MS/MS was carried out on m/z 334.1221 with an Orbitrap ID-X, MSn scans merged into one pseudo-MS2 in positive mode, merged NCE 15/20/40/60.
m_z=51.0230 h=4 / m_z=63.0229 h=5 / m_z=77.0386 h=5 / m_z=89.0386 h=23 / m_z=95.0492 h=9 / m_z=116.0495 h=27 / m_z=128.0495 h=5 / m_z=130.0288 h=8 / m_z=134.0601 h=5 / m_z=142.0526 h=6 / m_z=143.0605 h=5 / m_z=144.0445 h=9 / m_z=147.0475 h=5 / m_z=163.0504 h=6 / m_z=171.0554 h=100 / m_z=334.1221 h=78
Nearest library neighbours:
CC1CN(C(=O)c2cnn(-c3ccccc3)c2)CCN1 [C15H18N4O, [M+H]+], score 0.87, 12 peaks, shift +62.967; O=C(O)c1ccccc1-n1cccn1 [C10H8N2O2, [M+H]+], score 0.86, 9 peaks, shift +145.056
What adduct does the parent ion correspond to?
[M+H]+
Which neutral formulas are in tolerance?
C16H19N3O3S (+0.3 ppm), C10H22Cl2FN5O2 (+4.1 ppm), C9H22ClFN5O3P (+4.6 ppm); 35 CHNOPSFCl formulas within 5 ppm
Write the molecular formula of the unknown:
C16H19N3O3S
Structural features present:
amide; sulfone; benzene ring; pyrazole
Structure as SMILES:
c1ccccc1-n1nccc1C(=O)NCC1CCCS(=O)(=O)C1
